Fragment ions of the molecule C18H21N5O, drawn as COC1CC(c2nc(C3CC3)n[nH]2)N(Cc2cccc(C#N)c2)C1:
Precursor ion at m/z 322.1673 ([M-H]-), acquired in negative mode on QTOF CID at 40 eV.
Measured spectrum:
TALL (> 30 %): m/z 102.035, 121.065
MEDIUM (5–30 %): m/z 122.073, 147.081, 158.073, 160.088, 167.062, 173.084
